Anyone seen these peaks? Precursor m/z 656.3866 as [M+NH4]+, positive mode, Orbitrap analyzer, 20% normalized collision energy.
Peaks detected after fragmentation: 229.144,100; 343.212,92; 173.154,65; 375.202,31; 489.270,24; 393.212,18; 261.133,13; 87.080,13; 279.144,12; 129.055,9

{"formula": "C30H54O14", "class": "Depsipeptides", "smiles": "CC(CC)C(OC(=O)C(OC(=O)C(O)C(C)CC)C(C)CC)C(=O)OC(C(=O)OCC(O)C(O)C(O)C(O)CO)C(C)CC"}
